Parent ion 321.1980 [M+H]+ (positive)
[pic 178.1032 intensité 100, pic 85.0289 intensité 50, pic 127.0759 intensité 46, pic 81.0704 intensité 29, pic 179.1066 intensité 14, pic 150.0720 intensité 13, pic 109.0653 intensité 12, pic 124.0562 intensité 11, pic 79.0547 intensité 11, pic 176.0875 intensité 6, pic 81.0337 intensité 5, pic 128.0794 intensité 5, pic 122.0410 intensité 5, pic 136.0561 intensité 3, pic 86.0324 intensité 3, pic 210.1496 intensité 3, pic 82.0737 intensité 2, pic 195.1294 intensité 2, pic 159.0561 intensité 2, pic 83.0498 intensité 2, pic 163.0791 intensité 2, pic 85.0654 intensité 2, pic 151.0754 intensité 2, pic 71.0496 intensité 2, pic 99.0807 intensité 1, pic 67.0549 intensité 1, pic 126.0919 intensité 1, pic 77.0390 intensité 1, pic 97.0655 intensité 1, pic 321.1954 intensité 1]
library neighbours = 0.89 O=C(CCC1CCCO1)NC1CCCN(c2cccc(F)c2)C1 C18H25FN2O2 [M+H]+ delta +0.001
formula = C18H25FN2O2
groups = amide, aniline nitrogen, benzene ring, piperidine, aryl fluoride
smiles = O=C(CCC1CCCO1)NC1CCN(c2cccc(F)c2)CC1
name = N-[1-(3-fluorophenyl)piperidin-4-yl]-3-(oxolan-2-yl)propanamide
instrument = Bruker timsTOF Pro 2
collision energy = 40 eV
ccs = 176.8
